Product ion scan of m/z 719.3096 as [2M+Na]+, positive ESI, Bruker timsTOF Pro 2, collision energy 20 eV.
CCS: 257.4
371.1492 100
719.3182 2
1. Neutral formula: C17H21FN4O3
